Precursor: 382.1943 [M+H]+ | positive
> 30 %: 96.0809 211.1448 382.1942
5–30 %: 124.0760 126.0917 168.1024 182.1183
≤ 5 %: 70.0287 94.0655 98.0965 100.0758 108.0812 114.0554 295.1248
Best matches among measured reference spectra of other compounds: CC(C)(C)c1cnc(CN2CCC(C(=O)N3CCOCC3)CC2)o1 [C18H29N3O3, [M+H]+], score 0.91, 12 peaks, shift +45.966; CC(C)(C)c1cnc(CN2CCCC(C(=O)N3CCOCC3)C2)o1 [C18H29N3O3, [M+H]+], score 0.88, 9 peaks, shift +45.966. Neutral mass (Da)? 381.1864. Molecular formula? C19H25F2N3O3. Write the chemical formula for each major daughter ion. 168.1024 C9H14NO2+, 126.0917 C7H12NO+, 96.0809 C6H10N+. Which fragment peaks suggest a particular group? 100.0758 = methylene-morpholinium. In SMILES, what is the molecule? O=C(CCN1CCCC(C(=O)N2CCOCC2)C1)Nc1ccc(F)c(F)c1. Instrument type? Bruker timsTOF Pro 2. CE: 20/40/60 eV combined. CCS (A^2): 190.7.
